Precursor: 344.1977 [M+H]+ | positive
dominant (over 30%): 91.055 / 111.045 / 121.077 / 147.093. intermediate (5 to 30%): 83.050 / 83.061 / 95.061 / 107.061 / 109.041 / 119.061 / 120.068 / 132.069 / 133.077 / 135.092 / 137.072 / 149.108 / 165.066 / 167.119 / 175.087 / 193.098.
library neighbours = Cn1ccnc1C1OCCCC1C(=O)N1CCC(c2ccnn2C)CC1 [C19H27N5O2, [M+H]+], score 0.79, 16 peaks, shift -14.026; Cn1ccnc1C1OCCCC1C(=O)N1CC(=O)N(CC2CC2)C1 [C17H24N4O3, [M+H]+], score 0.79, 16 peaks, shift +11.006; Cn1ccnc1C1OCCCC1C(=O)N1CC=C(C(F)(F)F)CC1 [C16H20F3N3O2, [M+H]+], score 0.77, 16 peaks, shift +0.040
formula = C19H25N3O3
rdbe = 9
smiles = C1(C(=O)N(CCO)Cc2ccccc2)CCCOC1c1nccn1C
instrument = Bruker timsTOF Pro 2
collision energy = 60 eV
ccs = 176.8
